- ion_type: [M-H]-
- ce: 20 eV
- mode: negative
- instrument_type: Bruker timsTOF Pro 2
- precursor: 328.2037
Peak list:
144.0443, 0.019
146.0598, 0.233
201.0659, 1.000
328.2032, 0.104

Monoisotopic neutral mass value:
329.2103
Determine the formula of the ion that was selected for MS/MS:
C19H26N3O2-
Peak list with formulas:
201.0659 C11H9N2O2-, 146.0598 C9H8NO-
Note: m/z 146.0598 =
C9H8NO-
Neutral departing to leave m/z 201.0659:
C8H17N
Chemical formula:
C19H27N3O2
Equivalents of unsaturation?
8
What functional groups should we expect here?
lactam; urea; benzene ring
Annotation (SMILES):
CN(C(=O)NCC1CC(=O)Nc2ccccc21)C1CCCCCC1
Proper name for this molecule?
1-cycloheptyl-1-methyl-3-[(2-oxo-1,2,3,4-tetrahydroquinolin-4-yl)methyl]urea
